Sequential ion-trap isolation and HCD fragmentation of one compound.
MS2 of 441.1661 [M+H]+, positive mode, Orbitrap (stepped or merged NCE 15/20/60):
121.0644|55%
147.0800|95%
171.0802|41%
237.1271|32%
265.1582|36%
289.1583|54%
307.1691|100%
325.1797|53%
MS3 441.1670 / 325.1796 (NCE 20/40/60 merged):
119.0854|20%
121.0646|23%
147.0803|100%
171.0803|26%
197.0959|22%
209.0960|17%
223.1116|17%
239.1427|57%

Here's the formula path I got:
C21H30O8P+, minus H5O5P gives C21H25O3+
Question: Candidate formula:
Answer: C21H29O8P
Question: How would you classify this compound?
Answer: Lipids and lipid-like molecules > Steroids and steroid derivatives > Pregnane steroids
Question: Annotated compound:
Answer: Prednisolone phosphate
Question: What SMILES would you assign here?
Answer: CC12C=CC(=O)C=C1CCC1C2C(O)CC2(C)C1CCC2(O)C(=O)COP(=O)(O)O
